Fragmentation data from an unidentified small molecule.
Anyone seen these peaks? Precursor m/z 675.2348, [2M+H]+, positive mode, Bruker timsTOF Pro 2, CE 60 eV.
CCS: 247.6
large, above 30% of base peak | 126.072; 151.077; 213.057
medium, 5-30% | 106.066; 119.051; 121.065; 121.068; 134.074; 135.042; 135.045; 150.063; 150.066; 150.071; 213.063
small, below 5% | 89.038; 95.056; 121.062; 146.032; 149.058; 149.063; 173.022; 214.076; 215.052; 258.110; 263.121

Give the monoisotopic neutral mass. 337.1148. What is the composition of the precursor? C34H41F2N2O6S2+. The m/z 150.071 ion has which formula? C9H9FN+. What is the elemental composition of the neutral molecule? C17H20FNO3S. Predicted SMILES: COc1cc(C(C)Nc2cc(C)ccc2F)ccc1S(C)(=O)=O.
